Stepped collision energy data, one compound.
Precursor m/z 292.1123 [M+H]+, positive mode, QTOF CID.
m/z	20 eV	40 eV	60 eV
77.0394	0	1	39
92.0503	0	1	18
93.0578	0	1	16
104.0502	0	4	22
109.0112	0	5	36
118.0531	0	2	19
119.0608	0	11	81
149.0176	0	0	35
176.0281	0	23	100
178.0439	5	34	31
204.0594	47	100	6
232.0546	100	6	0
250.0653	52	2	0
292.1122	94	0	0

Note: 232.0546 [C11H10N3OS+] is the top peak at low CE, replaced by 176.0281 [C8H6N3S+] once the energy is high.
Which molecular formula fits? C14H17N3O2S
SMILES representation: CCCOC(=O)C(C)Sc1ncn(-c2ccccc2)n1
